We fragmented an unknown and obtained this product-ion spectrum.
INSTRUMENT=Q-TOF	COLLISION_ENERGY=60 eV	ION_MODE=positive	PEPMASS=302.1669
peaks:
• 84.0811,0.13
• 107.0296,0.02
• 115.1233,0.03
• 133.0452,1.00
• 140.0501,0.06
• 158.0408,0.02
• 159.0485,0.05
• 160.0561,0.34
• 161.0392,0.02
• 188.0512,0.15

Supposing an [M+H]+ ion, M works out to 302.1669 - 1.0073 = 301.1596 Da.
How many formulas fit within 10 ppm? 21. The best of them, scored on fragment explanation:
C17H20FN3O +1.9 ppm, 99%
C7H18F3N9O +3.3 ppm, 91%
C10H17F2N9 +7.1 ppm, 67%
Fragment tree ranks C17H20FN3O first (+1.9 ppm, RDBE 9).
Can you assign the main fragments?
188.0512 C11H7FNO+, loss of C6H14N2
160.0561 C10H7FN+, loss of C7H14N2O
159.0485 C10H6FN+, loss of C7H15N2O
115.1233 C6H15N2+, loss of C11H6FNO
84.0811 C5H10N+, loss of C12H11FN2O
So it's CNCC1CCN(C(=O)c2c[nH]cc2-c2ccc(F)cc2)C1, which fits C17H20FN3O.
